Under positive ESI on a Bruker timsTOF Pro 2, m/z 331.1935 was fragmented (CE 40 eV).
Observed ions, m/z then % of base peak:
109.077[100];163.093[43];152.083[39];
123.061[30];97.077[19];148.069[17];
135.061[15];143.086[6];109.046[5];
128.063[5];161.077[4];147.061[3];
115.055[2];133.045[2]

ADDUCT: [M+H]+
PRECURSOR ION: C18H24FN4O+
DIAGNOSTIC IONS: 109.046 = fluorobenzyl
FORMULA: C18H23FN4O
RDBE: 9
SMILES: Cc1cc(C(NC(=O)NCc2cnn(C)c2C)C2CC2)ccc1F
NAME: 1-[cyclopropyl(4-fluoro-3-methylphenyl)methyl]-3-[(1,5-dimethyl-1H-pyrazol-4-yl)methyl]urea
